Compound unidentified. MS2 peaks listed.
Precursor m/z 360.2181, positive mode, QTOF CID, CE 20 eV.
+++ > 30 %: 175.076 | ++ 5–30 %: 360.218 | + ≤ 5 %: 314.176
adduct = [M+H]+
neutral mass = 359.2097
precursor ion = C21H30NO4+
fragments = 314.176 C19H24NO3+, 175.076 C11H11O2+
neutral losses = C2H6O (ethanol) to 314.176
formula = C21H29NO4
rdbe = 8
groups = amide; methoxy; benzene ring
smiles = CCOC1CC(NC(=O)c2ccc(OC)c(C3CC3)c2)C12CCOCC2
